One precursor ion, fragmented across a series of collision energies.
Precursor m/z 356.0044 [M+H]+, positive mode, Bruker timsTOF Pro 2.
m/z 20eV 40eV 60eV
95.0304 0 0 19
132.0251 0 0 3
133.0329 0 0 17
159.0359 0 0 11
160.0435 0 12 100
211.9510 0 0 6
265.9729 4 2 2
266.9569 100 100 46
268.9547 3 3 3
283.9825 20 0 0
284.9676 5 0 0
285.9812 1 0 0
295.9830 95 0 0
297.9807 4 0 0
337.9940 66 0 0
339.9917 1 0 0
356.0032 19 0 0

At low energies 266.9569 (C10H5BrFN2O+) dominates the spectrum; 160.0435 (C9H5FN2+) does so at high energies.
{"fragments": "337.9940 C13H10BrFN3O2+; 295.9830 C11H8BrFN3O+; 283.9825 C10H8BrFN3O+; 266.9569 C10H5BrFN2O+; 160.0435 C9H5FN2+; 159.0359 C9H4FN2+; 95.0304 C6H4F+", "formula": "C13H11BrFN3O3", "smiles": "Fc1ccc(-n2cc(Br)c(C(=O)NCCC(=O)O)n2)cc1", "name": "3-{[4-bromo-1-(4-fluorophenyl)-1H-pyrazol-3-yl]formamido}propanoic acid"}
